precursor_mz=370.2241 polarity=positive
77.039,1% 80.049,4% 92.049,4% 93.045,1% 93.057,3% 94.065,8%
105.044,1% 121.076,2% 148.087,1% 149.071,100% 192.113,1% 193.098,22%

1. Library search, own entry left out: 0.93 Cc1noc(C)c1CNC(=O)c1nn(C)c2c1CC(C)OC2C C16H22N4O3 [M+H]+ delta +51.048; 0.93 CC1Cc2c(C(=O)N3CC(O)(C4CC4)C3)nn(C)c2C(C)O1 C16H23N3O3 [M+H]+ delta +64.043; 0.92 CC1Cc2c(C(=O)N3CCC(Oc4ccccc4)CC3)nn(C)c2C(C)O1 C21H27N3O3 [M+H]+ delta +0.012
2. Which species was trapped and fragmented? [M+H]+
3. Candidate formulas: C20H27N5O2 (+0.9 ppm), C16H32FNO7 (+1.5 ppm), C14H32ClN5O4 (+6.9 ppm), C17H31N5O2S (-8.2 ppm), C18H37Cl2NO2 (-9.0 ppm); 34 CHNOPSFCl formulas within 10 ppm
4. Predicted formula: C20H27N5O2
5. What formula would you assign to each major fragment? 193.098 C10H13N2O2+; 149.071 C8H9N2O+; 94.065 C6H8N+
6. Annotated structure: CC1Cc2c(C(=O)N3CCN(Cc4cccnc4)CC3)nn(C)c2C(C)O1
7. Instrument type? Bruker timsTOF Pro 2
8. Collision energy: 60 eV
9. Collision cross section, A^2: 191.6
